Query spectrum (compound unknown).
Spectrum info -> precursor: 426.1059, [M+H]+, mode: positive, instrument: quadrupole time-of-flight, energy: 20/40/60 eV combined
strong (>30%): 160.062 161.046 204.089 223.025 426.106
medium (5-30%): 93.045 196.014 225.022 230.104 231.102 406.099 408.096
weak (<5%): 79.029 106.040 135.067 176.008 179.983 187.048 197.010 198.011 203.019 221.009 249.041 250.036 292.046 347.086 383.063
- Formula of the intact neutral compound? C17H15ClF3N7O
- Annotated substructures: amide; pyridine; piperazine; pyrimidine; trifluoromethyl; aryl chloride
- 2D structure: Cc1ccnc2nc(C(=O)N3CCN(c4ncc(C(F)(F)F)cc4Cl)CC3)nn12
